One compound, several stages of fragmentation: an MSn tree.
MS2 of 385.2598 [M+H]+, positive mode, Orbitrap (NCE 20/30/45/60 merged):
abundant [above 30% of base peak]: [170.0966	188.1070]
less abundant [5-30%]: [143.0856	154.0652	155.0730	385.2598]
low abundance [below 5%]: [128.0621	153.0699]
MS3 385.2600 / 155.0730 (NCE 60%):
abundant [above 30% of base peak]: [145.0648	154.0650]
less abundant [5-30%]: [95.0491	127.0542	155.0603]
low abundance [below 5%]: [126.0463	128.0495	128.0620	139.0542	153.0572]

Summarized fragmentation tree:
C22H33N4O2+, minus C11H24N3O2 gives C11H9N+
Q: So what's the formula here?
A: C22H32N4O2
Q: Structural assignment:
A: Cc1ccc(N2CCCC2)c(C(=O)NC2CCN(C3CCN(C)C3=O)CC2)c1
